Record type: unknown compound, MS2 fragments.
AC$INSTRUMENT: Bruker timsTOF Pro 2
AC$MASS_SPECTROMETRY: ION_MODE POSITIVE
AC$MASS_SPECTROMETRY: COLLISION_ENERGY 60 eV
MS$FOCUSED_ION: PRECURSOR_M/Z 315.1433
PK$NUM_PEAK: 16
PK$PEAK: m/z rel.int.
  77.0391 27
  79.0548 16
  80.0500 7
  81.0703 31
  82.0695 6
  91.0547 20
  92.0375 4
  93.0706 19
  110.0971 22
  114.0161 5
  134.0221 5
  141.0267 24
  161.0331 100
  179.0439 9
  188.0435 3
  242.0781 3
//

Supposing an [M+H]+ ion, M works out to 315.1433 - 1.0073 = 314.1360 Da.
Even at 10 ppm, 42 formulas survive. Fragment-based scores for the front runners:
C9H15FN10O2 -1.0 ppm, 98%
C14H17F3N4O +1.8 ppm, 98%
C12H14N10O +2.6 ppm, 98%
C10H19N8O2P -2.7 ppm, 97%
C12H22N6S2 +4.1 ppm, 98%
Coverage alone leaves C14H17F3N4O and C12H14N10O tied. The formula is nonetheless C14H17F3N4O (+1.8 ppm, RDBE 7).
What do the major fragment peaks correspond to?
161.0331 C6H4F3N2+, loss of C8H14N2O
110.0971 C7H12N+, loss of C7H6F3N3O
91.0547 C7H7+, loss of C7H11F3N4O
81.0703 C6H9+, loss of C8H9F3N4O
77.0391 C6H5+, loss of C8H13F3N4O
Give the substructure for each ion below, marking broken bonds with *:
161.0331 *c1nc(C)cc(C(F)(F)F)n1
110.0971 *C12CCCC1CNC2
The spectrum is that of rac-N-[(3aR,6aS)-octahydrocyclopenta[c]pyrrol-3a-yl]-4-methyl-6-(trifluoromethyl)pyrimidine-2-carboxamide, C14H17F3N4O, SMILES Cc1cc(C(F)(F)F)nc(C(=O)NC23CCCC2CNC3)n1.
